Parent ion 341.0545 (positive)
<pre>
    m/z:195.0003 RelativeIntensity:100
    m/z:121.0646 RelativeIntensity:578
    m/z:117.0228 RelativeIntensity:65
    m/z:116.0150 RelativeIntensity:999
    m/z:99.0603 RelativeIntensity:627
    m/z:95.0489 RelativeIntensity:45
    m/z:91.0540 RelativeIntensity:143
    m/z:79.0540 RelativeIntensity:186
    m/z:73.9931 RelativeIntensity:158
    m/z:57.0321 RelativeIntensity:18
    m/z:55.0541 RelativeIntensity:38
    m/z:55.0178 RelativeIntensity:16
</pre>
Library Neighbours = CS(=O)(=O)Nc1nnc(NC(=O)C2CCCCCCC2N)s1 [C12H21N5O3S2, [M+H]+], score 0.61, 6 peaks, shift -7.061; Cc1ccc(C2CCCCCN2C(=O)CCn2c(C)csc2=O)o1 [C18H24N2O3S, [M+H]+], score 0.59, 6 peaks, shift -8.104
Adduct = [M+H]+
Neutral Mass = 340.0475
Candidate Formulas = C10H14FN2O8P (+0.1 ppm), C10H14F2N4O3S2 (-0.9 ppm), C13H22ClO2PS2 (-4.4 ppm), C9H13FN4O7S (-4.9 ppm); 67 CHNOPSFCl formulas within 5 ppm
Formula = C10H14F2N4O3S2
Fragments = 195.0003 C3H7N4O2S2+, 99.0603 C6H8F+, 79.0540 C6H7+
Smiles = CS(=O)(=O)Nc1nnc(NC(=O)C2CCCC(F)(F)C2)s1
Instrument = Orbitrap ID-X
Collision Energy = 60% (normalized)
